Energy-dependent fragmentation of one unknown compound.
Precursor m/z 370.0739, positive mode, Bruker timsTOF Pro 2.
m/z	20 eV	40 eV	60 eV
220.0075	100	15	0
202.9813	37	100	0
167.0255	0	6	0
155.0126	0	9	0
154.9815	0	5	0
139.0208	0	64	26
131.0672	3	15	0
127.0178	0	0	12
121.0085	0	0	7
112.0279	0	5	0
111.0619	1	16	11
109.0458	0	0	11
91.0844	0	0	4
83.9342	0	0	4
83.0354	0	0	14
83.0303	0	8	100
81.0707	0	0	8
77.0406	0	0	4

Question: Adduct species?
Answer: [M+H]+
Question: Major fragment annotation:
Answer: 220.0075 C7H7FNO4S+, 202.9813 C7H4FO4S+, 131.0672 C7H9F2+
Question: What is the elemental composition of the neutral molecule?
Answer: C14H15F4NO4S
Question: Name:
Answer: 3-fluoro-4-{[2-(trifluoromethyl)cyclohexyl]sulfamoyl}benzoic acid
Question: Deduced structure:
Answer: C1(C(F)(F)F)CCCCC1NS(=O)(=O)c1ccc(C(=O)O)cc1F
